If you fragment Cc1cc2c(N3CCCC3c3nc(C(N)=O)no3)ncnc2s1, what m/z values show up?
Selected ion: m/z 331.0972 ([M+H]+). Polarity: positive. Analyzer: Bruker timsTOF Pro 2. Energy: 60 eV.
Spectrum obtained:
| ProductMz | intensity |
| ----- | ----- |
| 218.0752 | 26 |
| 190.0437 | 100 |
| 164.0409 | 79 |
| 150.0245 | 48 |
| 149.0172 | 90 |
| 137.0297 | 21 |
| 123.0138 | 12 |
| 122.0063 | 19 |
Ion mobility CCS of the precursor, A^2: 175.2
